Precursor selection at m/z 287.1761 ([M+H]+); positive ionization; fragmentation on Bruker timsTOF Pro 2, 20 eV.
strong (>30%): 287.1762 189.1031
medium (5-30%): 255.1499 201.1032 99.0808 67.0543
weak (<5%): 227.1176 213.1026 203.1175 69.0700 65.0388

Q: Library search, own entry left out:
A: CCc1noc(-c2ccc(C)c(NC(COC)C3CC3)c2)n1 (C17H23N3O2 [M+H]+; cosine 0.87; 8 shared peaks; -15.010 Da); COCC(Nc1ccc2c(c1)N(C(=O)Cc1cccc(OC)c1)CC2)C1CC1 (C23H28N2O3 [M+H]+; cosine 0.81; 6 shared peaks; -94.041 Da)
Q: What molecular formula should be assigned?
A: C17H22N2O2
Q: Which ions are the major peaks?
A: 201.1032 C12H13N2O+, 189.1031 C11H13N2O+, 67.0543 C5H7+
Q: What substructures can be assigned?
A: methoxy, aniline nitrogen, benzene ring
Q: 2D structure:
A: COCC(Nc1cccc(-c2nc(C)c(C)o2)c1)C1CC1
